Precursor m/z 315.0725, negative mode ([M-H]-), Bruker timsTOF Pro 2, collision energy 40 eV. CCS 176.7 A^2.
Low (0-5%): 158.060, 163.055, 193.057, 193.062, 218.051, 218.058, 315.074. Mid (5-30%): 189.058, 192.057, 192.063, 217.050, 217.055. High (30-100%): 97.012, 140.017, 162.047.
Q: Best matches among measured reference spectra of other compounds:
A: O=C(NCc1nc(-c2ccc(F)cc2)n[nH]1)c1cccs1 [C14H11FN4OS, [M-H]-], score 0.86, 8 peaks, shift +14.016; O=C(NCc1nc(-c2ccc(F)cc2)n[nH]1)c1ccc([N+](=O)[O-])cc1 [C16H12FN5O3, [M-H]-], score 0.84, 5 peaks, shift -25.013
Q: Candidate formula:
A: C15H13FN4OS
Q: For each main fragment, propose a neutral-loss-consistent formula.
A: 189.058 C9H6FN4-, 162.047 C8H5FN3-, 140.017 C6H6NOS-
Q: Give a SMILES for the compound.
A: Cc1ccsc1C(=O)NCc1nc(-c2ccc(F)cc2)n[nH]1
